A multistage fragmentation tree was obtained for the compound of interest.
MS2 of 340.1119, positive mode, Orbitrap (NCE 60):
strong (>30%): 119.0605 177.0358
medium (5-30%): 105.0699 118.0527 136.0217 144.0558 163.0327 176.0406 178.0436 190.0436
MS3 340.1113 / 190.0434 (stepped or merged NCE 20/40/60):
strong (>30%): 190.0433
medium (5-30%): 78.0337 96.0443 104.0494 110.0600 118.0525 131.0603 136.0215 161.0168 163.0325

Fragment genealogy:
C18H18N3O2S+, minus C9H10O2 gives C9H8N3S+
Question: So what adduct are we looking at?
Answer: [M+H]+
Question: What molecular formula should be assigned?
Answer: C18H17N3O2S
Question: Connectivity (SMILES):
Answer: c1(C)cc(C)ccc1OCC(=O)Nc1ncc(-c2ccccn2)s1
